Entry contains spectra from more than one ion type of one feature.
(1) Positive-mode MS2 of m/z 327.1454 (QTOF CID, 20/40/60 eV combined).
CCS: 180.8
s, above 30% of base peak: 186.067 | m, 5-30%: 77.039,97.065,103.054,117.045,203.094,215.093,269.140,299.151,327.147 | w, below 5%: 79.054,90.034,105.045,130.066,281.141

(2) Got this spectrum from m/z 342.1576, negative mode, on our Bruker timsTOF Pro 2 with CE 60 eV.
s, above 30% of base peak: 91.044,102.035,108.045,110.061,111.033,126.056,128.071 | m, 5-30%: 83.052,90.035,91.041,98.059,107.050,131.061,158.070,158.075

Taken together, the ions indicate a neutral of 343.1647 from 327.1454 as [M+H-NH3]+; 343.1649 from 342.1576 as [M-H]-.
{"formula": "C17H21N5O3", "fragments": "from the [M-H]- precursor, 128.071 C6H10NO2-; 126.056 C6H8NO2-; 110.061 C6H8NO-; 108.045 C6H6NO-; 91.044 C6H5N-", "smiles": "Cc1nn(-c2ccccc2)nc1C(=O)NCC1(C(N)=O)CCOCC1", "name": "N-[(4-carbamoyloxan-4-yl)methyl]-5-methyl-2-phenyl-2H-1,2,3-triazole-4-carboxamide"}
